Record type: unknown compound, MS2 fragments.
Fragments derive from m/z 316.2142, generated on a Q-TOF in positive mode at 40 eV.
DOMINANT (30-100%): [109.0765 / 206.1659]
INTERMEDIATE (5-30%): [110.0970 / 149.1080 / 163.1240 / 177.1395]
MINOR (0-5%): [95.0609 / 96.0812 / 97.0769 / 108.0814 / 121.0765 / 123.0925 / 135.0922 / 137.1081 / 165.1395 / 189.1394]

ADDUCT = [M+H]+
FORMULA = C17H25N5O
SMILES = CC(c1nc(C2CC2)no1)N1Cc2cnn(C)c2CC(C)(C)C1
NAME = 3-cyclopropyl-5-(1-{1,7,7-trimethyl-1H,4H,5H,6H,7H,8H-pyrazolo[4,3-c]azepin-5-yl}ethyl)-1,2,4-oxadiazole
